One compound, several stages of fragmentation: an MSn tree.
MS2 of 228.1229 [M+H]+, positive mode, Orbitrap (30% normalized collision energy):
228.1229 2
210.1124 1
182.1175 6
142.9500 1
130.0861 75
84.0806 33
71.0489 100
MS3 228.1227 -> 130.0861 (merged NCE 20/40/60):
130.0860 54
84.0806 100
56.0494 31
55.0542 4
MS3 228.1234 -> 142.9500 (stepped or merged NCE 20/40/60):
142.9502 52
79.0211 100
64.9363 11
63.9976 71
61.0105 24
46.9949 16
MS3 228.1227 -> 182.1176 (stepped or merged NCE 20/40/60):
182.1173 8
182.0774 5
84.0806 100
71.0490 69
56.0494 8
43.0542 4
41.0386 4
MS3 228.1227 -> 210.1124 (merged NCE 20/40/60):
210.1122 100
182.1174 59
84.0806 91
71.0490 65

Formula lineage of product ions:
C11H18NO4+ -(C5H6O2)-> C6H12NO2+
C11H18NO4+ -(CH2O2)-> C10H16NO2+
C11H18NO4+ -(H2O)-> C11H16NO3+
Question: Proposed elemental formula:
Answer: C11H17NO4
Question: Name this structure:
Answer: 1-(oxolane-2-carbonyl)piperidine-2-carboxylic acid
Question: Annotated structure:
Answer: C1CCOC1C(=O)N1CCCCC1C(=O)O
